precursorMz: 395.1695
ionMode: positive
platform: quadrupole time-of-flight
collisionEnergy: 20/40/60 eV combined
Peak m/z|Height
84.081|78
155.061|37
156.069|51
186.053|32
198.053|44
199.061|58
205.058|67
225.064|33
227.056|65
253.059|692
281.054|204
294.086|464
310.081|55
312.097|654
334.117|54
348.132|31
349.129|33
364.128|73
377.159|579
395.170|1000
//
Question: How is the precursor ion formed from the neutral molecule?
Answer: [M+H]+
Question: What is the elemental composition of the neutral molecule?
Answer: C19H21F3N4O2
Question: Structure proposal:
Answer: Cc1cc(=O)c(C(=O)N(C)C2CCNCC2)nn1-c1cccc(C(F)(F)F)c1
